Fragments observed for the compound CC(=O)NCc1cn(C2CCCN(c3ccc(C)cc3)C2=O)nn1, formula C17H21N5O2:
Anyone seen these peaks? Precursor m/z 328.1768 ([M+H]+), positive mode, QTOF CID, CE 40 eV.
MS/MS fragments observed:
80.0491(7%) [C5H6N+];96.0449(18%) [C5H6NO+];106.0657(11%) [C7H8N+];108.0807(9%) [C7H10N+];118.0650(8%) [C8H8N+];
120.0813(19%) [C8H10N+];160.1125(100%) [C11H14N+];188.1063(10%) [C12H14NO+]
CCS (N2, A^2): 184.2
